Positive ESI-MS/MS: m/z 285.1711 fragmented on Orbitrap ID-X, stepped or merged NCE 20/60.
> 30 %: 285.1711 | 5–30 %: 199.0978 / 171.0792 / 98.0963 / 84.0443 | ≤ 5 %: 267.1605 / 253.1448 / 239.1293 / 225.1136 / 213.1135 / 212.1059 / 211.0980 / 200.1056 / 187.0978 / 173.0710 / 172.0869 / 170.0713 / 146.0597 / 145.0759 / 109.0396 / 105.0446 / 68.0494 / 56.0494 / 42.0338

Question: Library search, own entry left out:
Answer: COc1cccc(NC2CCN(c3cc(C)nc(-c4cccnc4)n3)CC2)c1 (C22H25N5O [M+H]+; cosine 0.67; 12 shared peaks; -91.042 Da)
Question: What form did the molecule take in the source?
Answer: [M+H]+
Question: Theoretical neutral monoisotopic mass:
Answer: 284.1637
Question: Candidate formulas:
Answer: C16H20N4O (+0.4 ppm), C8H22ClFN8 (-0.6 ppm), C12H25FO6 (+1.1 ppm), C16H28S2 (+2.0 ppm), C13H21FN4O2 (-3.6 ppm); 7 CHNOPSFCl formulas within 5 ppm
Question: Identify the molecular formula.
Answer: C16H20N4O
Question: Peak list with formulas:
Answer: 199.0978 C11H11N4+, 171.0792 C10H9N3+, 84.0443 C4H6NO+
Question: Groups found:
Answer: alcohol, pyridine, piperidine, pyrimidine
Question: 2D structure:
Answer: Cc1cc(N2CCC(CO)CC2)nc(-c2cccnc2)n1
